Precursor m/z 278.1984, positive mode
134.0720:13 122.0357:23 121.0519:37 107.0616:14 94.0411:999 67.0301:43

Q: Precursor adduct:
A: [M+H]+
Q: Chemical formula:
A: C14H23N5O
Q: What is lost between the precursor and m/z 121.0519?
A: C9H19NO
Q: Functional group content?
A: amide; tertiary amine; piperidine
Q: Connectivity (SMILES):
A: CC1CCCN(C(C)CNC(=O)c2nccnc2N)C1
Q: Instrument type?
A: Bruker timsTOF Pro 2
Q: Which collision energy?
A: 60 eV
Q: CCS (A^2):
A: 165.7
